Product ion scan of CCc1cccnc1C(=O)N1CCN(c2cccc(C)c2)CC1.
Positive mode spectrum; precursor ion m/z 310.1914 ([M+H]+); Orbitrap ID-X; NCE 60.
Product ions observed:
30-100% | 106.0648 [C7H8N+]
5-30% | 177.1024 [C10H13N2O+], 133.0758 [C8H9N2+], 124.0754, 96.0441 [C5H6NO+], 79.0539 [C6H7+]
0-5% | 134.0962 [C9H12N+], 119.0727 [C8H9N+], 95.0488, 78.0335 [C5H4N+]
